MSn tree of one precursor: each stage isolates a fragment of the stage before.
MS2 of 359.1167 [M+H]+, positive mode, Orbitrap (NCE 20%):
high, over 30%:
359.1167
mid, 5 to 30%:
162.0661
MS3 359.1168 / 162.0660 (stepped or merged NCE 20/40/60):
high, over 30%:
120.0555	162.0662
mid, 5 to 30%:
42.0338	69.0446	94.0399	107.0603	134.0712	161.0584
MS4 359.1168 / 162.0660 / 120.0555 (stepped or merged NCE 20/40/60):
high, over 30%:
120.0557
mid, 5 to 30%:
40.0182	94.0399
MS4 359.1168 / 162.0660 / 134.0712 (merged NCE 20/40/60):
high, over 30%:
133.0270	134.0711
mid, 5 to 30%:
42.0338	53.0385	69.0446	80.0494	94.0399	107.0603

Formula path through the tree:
C17H19N4O3S+, minus C9H11NO2S gives C8H8N3O+, minus C2H2O gives C6H6N3+
C17H19N4O3S+, minus C9H11NO2S gives C8H8N3O+, minus CO gives C7H8N3+
{"formula": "C17H18N4O3S", "smiles": "CCc1ccccc1S(=O)(=O)N1CCc2nc3cc[nH]n3c(=O)c2C1"}
